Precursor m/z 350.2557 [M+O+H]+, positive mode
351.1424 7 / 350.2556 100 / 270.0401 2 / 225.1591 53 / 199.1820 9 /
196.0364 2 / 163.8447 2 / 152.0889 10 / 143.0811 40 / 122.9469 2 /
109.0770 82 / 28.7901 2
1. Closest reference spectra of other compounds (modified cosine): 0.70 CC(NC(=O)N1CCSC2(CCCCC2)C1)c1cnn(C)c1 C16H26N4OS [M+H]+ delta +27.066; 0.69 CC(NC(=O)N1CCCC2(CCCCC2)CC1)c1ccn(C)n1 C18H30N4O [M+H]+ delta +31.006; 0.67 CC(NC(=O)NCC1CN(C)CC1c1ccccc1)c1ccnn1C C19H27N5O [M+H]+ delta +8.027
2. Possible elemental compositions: C15H32FN5O2 (-1.5 ppm), C18H31N5O (+1.9 ppm), C16H36N3O2P (-3.0 ppm); 7 CHNOPSFCl formulas within 10 ppm
3. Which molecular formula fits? C18H31N5O
4. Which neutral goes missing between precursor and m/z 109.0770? C12H23N3O2
5. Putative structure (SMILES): Cc1c(CNC(=O)NCC2CCCN2C2CCCCC2)cnn1C
6. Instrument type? Bruker timsTOF Pro 2
7. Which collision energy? stepped 20/40/60 eV
8. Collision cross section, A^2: 189.0
